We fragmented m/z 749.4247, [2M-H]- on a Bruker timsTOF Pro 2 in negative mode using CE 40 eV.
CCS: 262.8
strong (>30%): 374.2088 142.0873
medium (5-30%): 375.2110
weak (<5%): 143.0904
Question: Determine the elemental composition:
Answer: C20H29N3O4
Question: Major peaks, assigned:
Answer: 374.2088 C20H28N3O4-, 142.0873 C7H12NO2-
Question: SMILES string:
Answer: O=C(O)CC1CCCN(C(=O)NCc2ccc(OC3CCCCC3)nc2)C1
